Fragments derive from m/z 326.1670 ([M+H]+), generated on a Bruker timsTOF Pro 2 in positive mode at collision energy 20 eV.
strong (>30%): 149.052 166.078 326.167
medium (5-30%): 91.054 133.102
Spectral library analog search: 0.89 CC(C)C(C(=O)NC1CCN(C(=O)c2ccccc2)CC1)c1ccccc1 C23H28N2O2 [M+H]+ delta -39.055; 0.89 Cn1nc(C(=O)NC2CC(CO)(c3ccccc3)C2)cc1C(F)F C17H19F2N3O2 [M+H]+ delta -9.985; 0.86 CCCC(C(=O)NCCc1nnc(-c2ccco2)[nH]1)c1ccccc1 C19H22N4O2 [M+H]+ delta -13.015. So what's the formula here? C19H20FN3O. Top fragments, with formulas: 166.078 C8H9FN3+; 149.052 C8H6FN2+; 133.102 C10H13+; 91.054 C7H7+. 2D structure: CCCC(C(=O)NCc1nc2cc(F)ccc2[nH]1)c1ccccc1. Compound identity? N-[(5-fluoro-1H-1,3-benzodiazol-2-yl)methyl]-2-phenylpentanamide.
